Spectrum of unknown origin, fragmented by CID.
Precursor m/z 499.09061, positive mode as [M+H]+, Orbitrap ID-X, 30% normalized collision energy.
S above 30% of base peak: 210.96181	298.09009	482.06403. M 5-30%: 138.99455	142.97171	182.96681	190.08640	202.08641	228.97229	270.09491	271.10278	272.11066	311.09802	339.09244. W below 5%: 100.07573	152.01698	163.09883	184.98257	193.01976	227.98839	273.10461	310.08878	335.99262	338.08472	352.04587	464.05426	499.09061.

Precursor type [M+H]+; M(neutral) = 499.09061 - 1.0073 = 498.0833 Da.
Neutral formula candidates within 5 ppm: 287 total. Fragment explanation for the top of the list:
C14H21F2N8O4PS2 +0.1 ppm, 100%
C15H21ClF2N8O3S2 -0.3 ppm, 100%
C16H19N8O7PS -0.3 ppm, 100%
C20H24Cl2N6OS2 +0.7 ppm, 100%
C25H23ClN2O3S2 -1.1 ppm, 98%
Fragment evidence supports C25H23ClN2O3S2 and C16H19N8O7PS equally; accepted formula C25H23ClN2O3S2 at -1.1 ppm with RDBE 15.
Peak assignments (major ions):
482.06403 C25H21ClNO3S2+, loss of ammonia (H3N)
298.09009 C17H16NO2S+, loss of C8H8ClNOS
210.96181 C9H4ClO2S+, loss of C16H20N2OS
202.08641 C12H12NO2+, loss of C13H12ClNOS2
142.97171 C6H4ClS+, loss of C19H20N2O3S
Bond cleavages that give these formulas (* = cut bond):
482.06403 *C(=O)C(Sc1ccccc1Cl)C(=O)CC(*)(c1ccc(N2CCOCC2)cc1)c1ccsc1
298.09009 *C(=O)CC(*)(c1ccc(N2CCOCC2)cc1)c1ccsc1
210.96181 *C(=O)C(Sc1ccccc1Cl)C(*)=O
142.97171 *Sc1ccccc1Cl
Final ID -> O=C1CC(c2ccc(N3CCOCC3)cc2)(c2ccsc2)NC(=O)C1Sc1ccccc1Cl | C25H23ClN2O3S2
